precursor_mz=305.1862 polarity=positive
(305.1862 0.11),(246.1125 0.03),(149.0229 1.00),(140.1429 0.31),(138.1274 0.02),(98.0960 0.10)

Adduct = [M+H]+
Formula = C17H24N2O3
Fragments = 149.0229 C8H5O3+, 140.1429 C9H18N+, 98.0960 C6H12N+
Smiles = CC(C)N1CCC(CNC(=O)c2ccc3c(c2)OCO3)CC1
Instrument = Orbitrap ID-X
Collision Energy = 45% (normalized)
